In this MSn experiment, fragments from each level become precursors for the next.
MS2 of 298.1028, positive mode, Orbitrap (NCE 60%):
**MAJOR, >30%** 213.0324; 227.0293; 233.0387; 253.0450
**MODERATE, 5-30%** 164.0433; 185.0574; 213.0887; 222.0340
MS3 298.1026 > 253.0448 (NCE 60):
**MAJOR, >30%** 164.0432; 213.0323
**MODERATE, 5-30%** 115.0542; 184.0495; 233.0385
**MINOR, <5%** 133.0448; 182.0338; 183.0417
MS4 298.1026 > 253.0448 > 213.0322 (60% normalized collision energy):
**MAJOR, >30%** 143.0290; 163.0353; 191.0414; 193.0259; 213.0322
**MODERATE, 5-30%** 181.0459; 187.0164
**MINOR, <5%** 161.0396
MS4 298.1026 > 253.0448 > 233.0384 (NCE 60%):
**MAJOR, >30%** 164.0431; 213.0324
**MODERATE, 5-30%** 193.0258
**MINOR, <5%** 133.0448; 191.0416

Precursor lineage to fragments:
C13H14F6N+ -(C2H7N)-> C11H7F6+ -(F2H2)-> C11H5F4+
C13H14F6N+ -(C2H7N)-> C11H7F6+ -(FH)-> C11H6F5+
What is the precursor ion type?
[M+H]+
Formula:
C13H13F6N
Deduced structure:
FC(F)(F)c1cc(C2CCCCN2)cc(C(F)(F)F)c1
